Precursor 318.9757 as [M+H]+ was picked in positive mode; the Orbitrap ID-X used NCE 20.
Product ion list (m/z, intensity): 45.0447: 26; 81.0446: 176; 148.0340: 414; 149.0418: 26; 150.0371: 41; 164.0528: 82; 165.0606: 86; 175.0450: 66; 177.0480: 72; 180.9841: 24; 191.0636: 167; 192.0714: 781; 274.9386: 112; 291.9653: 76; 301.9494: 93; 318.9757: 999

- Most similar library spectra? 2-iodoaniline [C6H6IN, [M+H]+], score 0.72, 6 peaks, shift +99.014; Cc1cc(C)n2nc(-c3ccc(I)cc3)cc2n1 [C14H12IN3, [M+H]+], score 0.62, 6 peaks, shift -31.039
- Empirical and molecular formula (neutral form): C10H11IN2S
- Assign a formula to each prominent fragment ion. 301.9494 C10H9INS+, 274.9386 C9H8IS+, 192.0714 C10H12N2S+, 191.0636 C10H11N2S+, 165.0606 C9H11NS+, 164.0528 C9H10NS+, 148.0340 C9H8S+, 81.0446 C4H5N2+
- Identify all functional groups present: thiophene
- Which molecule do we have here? 6-(4-iodo-2,5-dimethyl-3-thienyl)-1,6-dihydropyrimidine
- Compound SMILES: Cc1sc(C)c(C2C=CNC=N2)c1I
